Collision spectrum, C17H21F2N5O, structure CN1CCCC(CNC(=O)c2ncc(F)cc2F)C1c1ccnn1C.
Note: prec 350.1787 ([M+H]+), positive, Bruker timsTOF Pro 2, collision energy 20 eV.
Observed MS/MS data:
M/Z:
110.097,161.108,180.150,192.150,268.126,319.138,332.169,350.180
Relative intensity:
23,6,7,27,11,100,2,87
